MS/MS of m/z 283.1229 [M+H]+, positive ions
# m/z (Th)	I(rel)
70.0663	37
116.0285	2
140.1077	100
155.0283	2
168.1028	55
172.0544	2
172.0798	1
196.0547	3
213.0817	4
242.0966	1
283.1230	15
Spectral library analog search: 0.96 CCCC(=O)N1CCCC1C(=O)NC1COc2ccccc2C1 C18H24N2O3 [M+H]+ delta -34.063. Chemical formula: C12H18N4O2S. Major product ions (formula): 168.1028 C9H14NO2+, 140.1077 C8H14NO+, 70.0663 C4H8N+. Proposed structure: c1(C)nsc(NC(=O)C2CCCN2C(=O)CCC)n1. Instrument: Bruker timsTOF Pro 2. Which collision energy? 20 eV. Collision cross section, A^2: 165.1.
